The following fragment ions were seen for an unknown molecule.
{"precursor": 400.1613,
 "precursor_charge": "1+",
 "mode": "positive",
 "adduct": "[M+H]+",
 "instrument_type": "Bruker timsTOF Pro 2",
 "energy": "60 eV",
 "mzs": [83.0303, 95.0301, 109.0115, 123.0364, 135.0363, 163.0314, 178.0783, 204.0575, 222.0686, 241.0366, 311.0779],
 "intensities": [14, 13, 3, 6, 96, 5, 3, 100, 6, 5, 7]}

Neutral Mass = 399.1529
Formula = C20H22FN5OS
Rdbe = 12
Smiles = Cc1nc(C(=O)NCC(c2cccs2)N2CCCC2)nn1-c1ccc(F)cc1
